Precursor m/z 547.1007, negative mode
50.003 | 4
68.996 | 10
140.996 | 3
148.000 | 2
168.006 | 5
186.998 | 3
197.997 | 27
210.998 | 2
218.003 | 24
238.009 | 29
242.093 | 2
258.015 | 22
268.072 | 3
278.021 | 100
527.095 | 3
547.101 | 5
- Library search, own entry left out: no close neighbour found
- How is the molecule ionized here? [M-H]-
- From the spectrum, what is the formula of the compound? C23H16F8N4O3
- Fragment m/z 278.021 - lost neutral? C14H11N3O3
- Substance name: APS6-45
- Molecular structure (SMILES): CNC(=O)c1cc(Oc2ccc(NC(=O)Nc3cc(C(F)(C(F)(F)F)C(F)(F)F)ccc3F)cc2)ccn1
- MS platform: Orbitrap ID-X, MSn scans merged into one pseudo-MS2
- Which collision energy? merged NCE 15/20/40/60
